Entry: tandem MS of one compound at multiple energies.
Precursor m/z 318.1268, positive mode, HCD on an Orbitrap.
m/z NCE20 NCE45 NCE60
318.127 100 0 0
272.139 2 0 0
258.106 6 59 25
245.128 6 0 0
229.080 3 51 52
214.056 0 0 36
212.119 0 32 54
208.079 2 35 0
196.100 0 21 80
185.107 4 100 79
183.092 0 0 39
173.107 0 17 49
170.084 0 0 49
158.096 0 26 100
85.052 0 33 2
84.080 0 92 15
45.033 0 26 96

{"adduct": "[M+H]+", "fragments": "258.106 C14H16N3S+, 229.080 C13H13N2S+, 214.056 C12H10N2S+, 212.119 C13H14N3+, 196.100 C13H12N2+, 185.107 C12H13N2+, 183.092 C12H11N2+, 170.084 C11H10N2+", "formula": "C16H19N3O2S", "smiles": "C(=O)(COC)Nc1c2c(nn1-c1ccc(C)cc1C)CSC2"}
